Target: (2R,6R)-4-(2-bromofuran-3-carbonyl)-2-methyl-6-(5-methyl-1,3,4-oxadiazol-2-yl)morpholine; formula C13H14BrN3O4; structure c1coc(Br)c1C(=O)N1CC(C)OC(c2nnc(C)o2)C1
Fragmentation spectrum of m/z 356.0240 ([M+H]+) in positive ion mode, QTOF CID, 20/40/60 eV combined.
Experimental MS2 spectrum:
356.025/225 [C13H15BrN3O4+] 271.993/32 [C10H11BrNO3+] 229.982/164 [C8H9BrNO2+] 182.093/23 [C8H12N3O2+]
172.924/1000 [C5H2BrO2+] 130.914/109 116.934/74 [C3H2Br+] 106.914/29
Collision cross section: 164.2
